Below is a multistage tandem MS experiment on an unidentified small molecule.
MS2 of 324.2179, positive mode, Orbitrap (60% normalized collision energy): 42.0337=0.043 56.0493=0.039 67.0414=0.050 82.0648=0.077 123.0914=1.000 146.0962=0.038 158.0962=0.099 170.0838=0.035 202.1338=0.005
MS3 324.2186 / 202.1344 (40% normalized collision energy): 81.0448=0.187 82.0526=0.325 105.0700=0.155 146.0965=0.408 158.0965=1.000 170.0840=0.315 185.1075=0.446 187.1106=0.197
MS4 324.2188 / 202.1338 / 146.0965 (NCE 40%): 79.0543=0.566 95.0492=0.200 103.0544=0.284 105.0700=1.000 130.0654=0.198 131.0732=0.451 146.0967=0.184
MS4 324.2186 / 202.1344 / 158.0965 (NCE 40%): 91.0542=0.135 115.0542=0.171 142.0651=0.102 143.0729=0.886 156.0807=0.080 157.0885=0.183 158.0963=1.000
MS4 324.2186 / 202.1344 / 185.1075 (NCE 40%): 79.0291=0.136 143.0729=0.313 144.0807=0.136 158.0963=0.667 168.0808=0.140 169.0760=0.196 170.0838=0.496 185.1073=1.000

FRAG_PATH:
C19H26N5+, minus C7H10N2 gives C12H16N3+, minus C2H4N2 gives C10H12N+
C19H26N5+, minus C7H10N2 gives C12H16N3+, minus CH4N2 gives C11H12N+
C19H26N5+, minus C7H10N2 gives C12H16N3+, minus H3N gives C12H13N2+
Adduct: [M+H]+
Formula: C19H25N5
Smiles: Cn1nc(C(C)Nc2cnn(-c3cc(C)ccc3C)c2C)cc1C
